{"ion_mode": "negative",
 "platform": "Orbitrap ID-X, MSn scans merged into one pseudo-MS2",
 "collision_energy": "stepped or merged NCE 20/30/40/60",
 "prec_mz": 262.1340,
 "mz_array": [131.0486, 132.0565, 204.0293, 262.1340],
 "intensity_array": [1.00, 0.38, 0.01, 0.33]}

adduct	[M-H]-
formula	C17H17N3
class	Tetralins
smiles	c1ccc2c(c1)CCCC2Nc1nc2ccccc2[nH]1
